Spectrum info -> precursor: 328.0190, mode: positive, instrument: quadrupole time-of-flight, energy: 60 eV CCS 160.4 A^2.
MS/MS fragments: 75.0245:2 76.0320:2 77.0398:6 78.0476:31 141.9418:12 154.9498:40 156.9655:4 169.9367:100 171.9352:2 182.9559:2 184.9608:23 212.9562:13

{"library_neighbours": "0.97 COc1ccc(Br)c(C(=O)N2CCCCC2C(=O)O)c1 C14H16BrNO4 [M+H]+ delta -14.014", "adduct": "[M+H]+", "formula": "C13H14BrNO4", "diagnostic_ions": "77.0398 = phenyl", "rdbe": "7", "groups": "carboxylic acid; amide; methoxy; benzene ring; pyrrolidine; aryl bromide", "smiles": "COc1ccc(Br)c(C(=O)N2CCCC2C(=O)O)c1"}
